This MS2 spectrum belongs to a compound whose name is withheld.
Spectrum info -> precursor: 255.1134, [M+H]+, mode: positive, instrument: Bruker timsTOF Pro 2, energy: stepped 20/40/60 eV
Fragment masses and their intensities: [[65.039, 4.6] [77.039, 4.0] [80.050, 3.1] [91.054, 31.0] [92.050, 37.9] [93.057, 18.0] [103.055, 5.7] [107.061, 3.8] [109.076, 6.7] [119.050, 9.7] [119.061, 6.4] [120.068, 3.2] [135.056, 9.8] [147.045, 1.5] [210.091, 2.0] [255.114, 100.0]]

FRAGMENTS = 135.056 C7H7N2O+, 119.050 C8H7O+, 93.057 C6H7N+, 92.050 C6H6N+, 91.054 C7H7+
DIAGNOSTIC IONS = 91.054 = benzyl/tropylium, 77.039 = phenyl
FORMULA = C15H14N2O2
RDBE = 10
SMILES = O=C(NCc1cccnc1)C1Cc2ccccc2O1
